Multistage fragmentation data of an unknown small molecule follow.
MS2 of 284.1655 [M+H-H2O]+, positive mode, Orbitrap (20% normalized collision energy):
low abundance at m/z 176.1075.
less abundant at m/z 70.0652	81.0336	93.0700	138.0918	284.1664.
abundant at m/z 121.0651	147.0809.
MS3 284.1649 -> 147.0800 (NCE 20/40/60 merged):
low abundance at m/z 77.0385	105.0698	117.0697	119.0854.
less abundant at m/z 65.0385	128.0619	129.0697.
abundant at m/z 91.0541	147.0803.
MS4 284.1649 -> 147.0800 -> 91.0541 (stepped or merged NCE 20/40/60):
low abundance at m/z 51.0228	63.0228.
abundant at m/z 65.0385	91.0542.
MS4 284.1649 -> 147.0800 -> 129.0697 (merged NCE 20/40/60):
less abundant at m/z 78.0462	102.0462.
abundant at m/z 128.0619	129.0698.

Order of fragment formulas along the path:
C18H22NO2+ -(C8H11NO)-> C10H11O+ -(C3H4O)-> C7H7+
C18H22NO2+ -(C8H11NO)-> C10H11O+ -(H2O)-> C10H9+
Formula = C18H23NO3
Smiles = CC(O)(CNC(=O)CCCc1ccccc1)Cc1ccco1
